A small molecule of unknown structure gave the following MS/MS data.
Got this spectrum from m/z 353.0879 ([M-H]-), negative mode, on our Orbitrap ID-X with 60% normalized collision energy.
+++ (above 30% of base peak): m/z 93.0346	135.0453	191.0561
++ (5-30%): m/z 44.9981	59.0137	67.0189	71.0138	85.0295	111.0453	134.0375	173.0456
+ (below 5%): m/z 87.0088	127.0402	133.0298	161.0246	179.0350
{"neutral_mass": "354.0951", "precursor_ion": "C16H17O9-", "fragments": "191.0561 C7H11O6-, 173.0456 C7H9O5-, 135.0453 C8H7O2-, 93.0346 C6H5O-, 85.0295 C4H5O2-", "neutral_losses": "C9H6O3 (a caffeoyl unit) to 191.0561", "diagnostic_ions": "191.0561 = quinate, 59.0137 = acetate or sugar cross-ring ion", "formula": "C16H18O9", "rdbe": "8", "class": "Organic oxygen compounds > Organooxygen compounds > Alcohols and polyols", "np_class": "Shikimates and Phenylpropanoids > Phenylpropanoids (C6-C3) > Cinnamic acids and derivatives", "groups": "carboxylic acid; ester; phenol; alcohol; benzene ring", "smiles": "O=C(C=Cc1ccc(O)c(O)c1)OC1C(O)CC(O)(C(=O)O)CC1O"}
